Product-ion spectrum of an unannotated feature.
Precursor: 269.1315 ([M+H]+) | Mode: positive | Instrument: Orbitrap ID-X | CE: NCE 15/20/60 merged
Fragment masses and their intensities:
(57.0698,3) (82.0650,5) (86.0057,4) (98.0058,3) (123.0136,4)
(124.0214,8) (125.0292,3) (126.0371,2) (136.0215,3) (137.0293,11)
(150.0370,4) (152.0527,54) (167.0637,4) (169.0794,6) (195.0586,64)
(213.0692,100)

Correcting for [M+H]+, the parent compound comes out at 269.1315 - 1.0073 = 268.1242 Da.
9 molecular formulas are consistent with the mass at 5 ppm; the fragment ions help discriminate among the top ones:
C13H20N2O2S -1.2 ppm, 100%
C11H14F2N6 -2.2 ppm, 39%
C21H16 -3.6 ppm, 37%
Since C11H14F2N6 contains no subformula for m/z 195.0586, and C13H20N2O2S yields C9H11N2OS+, the latter is preferred.
C13H20N2O2S is favoured by the fragmentation data (-1.2 ppm; RDBE 5).
Product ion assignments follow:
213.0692 C9H13N2O2S+, loss of butene (C4H8)
195.0586 C9H11N2OS+, loss of C4H10O
152.0527 C8H10NS+, loss of C5H11NO2
137.0293 C7H7NS+, loss of C6H14NO2
124.0214 C6H6NS+, loss of C7H15NO2
Fragments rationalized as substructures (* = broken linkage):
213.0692 *OC(=O)N1CCC(c2nccs2)CC1
195.0586 *C(=O)N1CCC(c2nccs2)CC1
152.0527 *CCC(CC*)c1nccs1
Formula C13H20N2O2S - structure C1CC(c2nccs2)CCN1C(=O)OC(C)(C)C.
